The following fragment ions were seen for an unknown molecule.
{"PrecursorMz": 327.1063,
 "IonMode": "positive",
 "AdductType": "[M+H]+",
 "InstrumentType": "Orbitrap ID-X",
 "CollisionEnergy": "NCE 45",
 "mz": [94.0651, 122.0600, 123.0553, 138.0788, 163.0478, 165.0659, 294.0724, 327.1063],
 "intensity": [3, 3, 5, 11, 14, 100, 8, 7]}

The [M+H]+ assignment implies a neutral mass of 327.1063 - 1.0073 = 326.0990 Da.
Taking C14H13F3N4O2 from the 35 candidates at 5 ppm (-0.1 ppm error, RDBE 9).
Assigned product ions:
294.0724 C13H9F3N4O+, loss of CH5O
165.0659 C8H9N2O2+, loss of C6H5F3N2
163.0478 C6H6F3N2+, loss of C8H8N2O2
138.0788 C7H10N2O+, loss of C7H4F3N2O
123.0553 C6H7N2O+, loss of C8H7F3N2O
The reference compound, COc1cc(CNC(=O)c2cc(C(F)(F)F)nc(C)n2)ccn1, has the formula C14H13F3N4O2.
